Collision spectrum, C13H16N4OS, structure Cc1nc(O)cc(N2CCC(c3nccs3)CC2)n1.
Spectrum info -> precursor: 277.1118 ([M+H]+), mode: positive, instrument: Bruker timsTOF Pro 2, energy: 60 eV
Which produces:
152.054 47 C8H10NS+
137.030 56 C7H7NS+
136.022 86 C7H6NS+
124.022 100 C6H6NS+
123.014 83 C6H5NS+
98.007 37 C4H4NS+
86.007 40 C3H4NS+
82.066 41 C5H8N+
